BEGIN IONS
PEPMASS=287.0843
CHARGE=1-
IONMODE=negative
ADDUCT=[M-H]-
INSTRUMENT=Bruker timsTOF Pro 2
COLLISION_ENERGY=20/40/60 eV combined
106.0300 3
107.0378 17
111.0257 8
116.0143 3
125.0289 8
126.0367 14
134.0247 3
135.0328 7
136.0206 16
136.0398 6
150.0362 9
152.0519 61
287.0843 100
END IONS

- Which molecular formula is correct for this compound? C15H13FN2O3
- Groups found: amide, benzene ring, pyridine, aryl fluoride
- Compound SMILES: Cc1cc(=O)[nH]cc1C(=O)N1CCOc2cc(F)ccc21
